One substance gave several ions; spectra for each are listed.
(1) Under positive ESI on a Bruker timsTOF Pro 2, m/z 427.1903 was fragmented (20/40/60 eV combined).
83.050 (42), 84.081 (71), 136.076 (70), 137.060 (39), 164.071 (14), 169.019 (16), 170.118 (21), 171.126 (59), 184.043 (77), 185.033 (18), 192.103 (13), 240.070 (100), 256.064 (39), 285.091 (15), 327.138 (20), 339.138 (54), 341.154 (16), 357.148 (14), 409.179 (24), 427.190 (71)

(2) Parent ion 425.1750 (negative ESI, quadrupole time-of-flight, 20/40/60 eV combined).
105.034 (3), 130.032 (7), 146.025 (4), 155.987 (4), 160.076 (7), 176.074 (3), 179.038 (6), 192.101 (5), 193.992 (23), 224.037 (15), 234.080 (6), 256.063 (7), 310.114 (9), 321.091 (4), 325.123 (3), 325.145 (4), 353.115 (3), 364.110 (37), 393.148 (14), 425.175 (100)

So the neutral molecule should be 426.1830 from 427.1903 as [M+H]+; 426.1823 from 425.1750 as [M-H]-.
formula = C20H30N2O6S
fragments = from the [M-H]- precursor, 393.148 C19H25N2O5S-, 364.110 C17H20N2O5S-, 224.037 C10H10NO3S-, 193.992 C8H4NO3S-, 130.032 C5H8NOS-
smiles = CCC(=O)NCc1cc(S(=O)(=O)N2CC(C)(C)OC3(CCOC3)C2)ccc1OC
